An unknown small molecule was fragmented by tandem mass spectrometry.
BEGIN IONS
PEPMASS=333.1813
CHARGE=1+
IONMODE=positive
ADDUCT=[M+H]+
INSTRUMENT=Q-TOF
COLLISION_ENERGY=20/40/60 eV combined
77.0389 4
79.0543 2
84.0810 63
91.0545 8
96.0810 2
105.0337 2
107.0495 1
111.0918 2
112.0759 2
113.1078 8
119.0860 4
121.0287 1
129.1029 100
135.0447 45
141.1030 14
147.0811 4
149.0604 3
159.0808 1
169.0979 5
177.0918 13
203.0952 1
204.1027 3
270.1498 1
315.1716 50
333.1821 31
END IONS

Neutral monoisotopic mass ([M+H]+): 333.1813 - 1.0073 = 332.1740 Da
36 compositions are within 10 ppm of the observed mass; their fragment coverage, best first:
C18H24N2O4 +1.3 ppm, 100%
C11H24N8O2S -0.8 ppm, 98%
C11H21FN8O3 +5.9 ppm, 85%
C14H20N8O2 +9.3 ppm, 85%
C12H25N6O3P +4.4 ppm, 84%
We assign C18H24N2O4, which fits the MS/MS peaks best (+1.3 ppm; RDBE = 8).
Observed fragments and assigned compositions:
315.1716 C18H23N2O3+, loss of water (H2O)
141.1030 C7H13N2O+, loss of C11H12O3
135.0447 C8H7O2+, loss of C10H18N2O2
129.1029 C6H13N2O+, loss of C12H12O3
84.0810 C5H10N+, loss of C13H15NO4
Fragment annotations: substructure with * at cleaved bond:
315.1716 *c1c(CC(*)(C)C)cccc1OCC(=O)NC1CCCCNC1=O
129.1029 *NC1CCCCNC1=O
Solution: 2-[(2,2-dimethyl-2,3-dihydro-1-benzofuran-7-yl)oxy]-N-(2-oxoazepan-3-yl)acetamide (C18H24N2O4), SMILES CC1(C)Cc2cccc(OCC(=O)NC3CCCCNC3=O)c2O1.
